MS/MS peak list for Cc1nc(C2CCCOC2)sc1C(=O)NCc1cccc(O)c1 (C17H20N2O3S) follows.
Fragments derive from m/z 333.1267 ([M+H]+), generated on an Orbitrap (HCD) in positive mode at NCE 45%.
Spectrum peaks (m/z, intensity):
107.0490 999
71.0490 474
112.0214 173
140.0163 163
166.0684 154
263.0848 119
114.0370 115
156.0350 83
333.1264 81
210.0583 77
192.0477 70
315.1161 67
164.0528 58
122.0599 53
138.0371 53
155.0271 39
